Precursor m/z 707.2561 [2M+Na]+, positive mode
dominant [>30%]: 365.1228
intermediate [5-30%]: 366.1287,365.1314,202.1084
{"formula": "C17H18N4O4", "instrument": "Bruker timsTOF Pro 2", "collision_energy": "40 eV", "ccs": "268.9"}
